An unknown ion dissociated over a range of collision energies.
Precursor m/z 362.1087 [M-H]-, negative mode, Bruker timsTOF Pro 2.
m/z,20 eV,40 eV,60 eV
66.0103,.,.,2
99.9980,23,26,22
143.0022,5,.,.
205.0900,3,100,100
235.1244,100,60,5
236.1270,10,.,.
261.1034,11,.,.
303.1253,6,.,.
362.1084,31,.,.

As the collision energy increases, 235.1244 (C16H15N2-) gives way to 205.0900 (C15H11N-) as the dominant ion.
What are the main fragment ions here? 261.1034 C17H13N2O-; 235.1244 C16H15N2-; 205.0900 C15H11N-; 99.9980 C2H2N3S-. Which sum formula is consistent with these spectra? C19H17N5OS. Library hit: 1-[2-(1H-indol-3-yl)-2-phenylethyl]-3-(1,3,4-thiadiazol-2-yl)urea. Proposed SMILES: [nH]1cc(C(CNC(=O)Nc2nncs2)c2ccccc2)c2ccccc12.
